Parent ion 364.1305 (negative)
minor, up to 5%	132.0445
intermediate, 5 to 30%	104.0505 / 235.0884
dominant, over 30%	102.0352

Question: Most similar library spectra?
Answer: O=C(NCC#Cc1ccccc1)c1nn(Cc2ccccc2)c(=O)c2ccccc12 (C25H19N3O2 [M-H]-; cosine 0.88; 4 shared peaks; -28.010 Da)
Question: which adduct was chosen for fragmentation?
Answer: [M-H]-
Question: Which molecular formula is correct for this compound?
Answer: C20H19N3O4
Question: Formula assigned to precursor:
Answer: C20H18N3O4-
Question: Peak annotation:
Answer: 235.0884 C15H11N2O-
Question: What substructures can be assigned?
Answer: carboxylic acid; amide; benzene ring
Question: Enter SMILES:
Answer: n1(Cc2ccccc2)nc(C(=O)NCC(C)C(=O)O)c2ccccc2c1=O
Question: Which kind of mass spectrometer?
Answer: Bruker timsTOF Pro 2
Question: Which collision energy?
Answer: 40 eV
Question: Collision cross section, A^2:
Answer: 188.4
